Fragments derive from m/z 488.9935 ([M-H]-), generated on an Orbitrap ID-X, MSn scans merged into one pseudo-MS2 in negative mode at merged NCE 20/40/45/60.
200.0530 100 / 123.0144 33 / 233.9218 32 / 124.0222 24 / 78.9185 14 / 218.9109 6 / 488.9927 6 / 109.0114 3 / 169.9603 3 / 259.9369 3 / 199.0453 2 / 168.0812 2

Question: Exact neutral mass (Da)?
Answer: 490.0020
Question: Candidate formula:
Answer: C21H19BrN2O3S2
Question: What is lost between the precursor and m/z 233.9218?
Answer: C15H13NOS
Question: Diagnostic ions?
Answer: 78.9185 = bromide
Question: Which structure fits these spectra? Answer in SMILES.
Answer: CC(NS(=O)(=O)c1ccc(Br)cc1)C(=O)Nc1ccccc1Sc1ccccc1
